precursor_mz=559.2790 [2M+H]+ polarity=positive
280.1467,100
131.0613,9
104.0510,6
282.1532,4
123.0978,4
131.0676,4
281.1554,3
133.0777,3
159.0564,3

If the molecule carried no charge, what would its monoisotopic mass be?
279.1372
From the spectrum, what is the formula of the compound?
C17H17N3O
Annotated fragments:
280.1467 C17H18N3O+, 131.0613 C8H7N2+, 104.0510 C7H6N+
Count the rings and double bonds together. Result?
11
Substructures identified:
amide; benzene ring; pyridine
Resolved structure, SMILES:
Cc1ccc(C)c(NC(=O)Cc2c[nH]c3ncccc23)c1
Instrument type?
Bruker timsTOF Pro 2
Collision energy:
stepped 20/40/60 eV
CCS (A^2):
242.0
